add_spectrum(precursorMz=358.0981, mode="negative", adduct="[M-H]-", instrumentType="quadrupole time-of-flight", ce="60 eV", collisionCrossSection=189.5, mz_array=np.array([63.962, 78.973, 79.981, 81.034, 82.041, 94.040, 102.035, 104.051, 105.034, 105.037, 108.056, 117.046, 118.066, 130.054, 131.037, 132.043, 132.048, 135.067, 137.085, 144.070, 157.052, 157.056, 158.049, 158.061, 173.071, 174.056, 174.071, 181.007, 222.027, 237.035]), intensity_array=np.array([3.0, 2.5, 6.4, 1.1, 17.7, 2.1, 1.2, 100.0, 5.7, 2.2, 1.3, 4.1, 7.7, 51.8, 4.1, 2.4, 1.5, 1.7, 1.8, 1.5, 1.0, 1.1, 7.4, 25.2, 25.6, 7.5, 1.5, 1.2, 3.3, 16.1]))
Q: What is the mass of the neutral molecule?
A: 359.1052
Q: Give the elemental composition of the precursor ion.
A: C16H16N5O3S-
Q: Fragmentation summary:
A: 237.035 C10H9N2O3S-; 158.061 C10H8NO-; 118.066 C8H8N-; 82.041 C3H4N3-; 79.981 H2NO2S-
Q: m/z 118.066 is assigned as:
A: C8H8N-
Q: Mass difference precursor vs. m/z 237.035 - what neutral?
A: C6H7N3
Q: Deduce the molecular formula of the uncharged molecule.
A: C16H17N5O3S
Q: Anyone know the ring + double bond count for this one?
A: 11
Q: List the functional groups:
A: sulfonamide, benzene ring
Q: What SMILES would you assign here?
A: Cc1nc(-c2ccc(S(=O)(=O)NC3CCc4ncnn4C3)cc2)co1
